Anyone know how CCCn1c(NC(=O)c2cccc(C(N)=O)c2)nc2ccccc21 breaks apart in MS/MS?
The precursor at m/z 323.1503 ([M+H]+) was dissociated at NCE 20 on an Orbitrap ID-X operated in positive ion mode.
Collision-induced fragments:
over 30%: [323.1504 [C18H19N4O2+]]
5 to 30%: [148.0390 [C8H6NO2+]]
up to 5%: [306.1239 [C18H16N3O2+]]
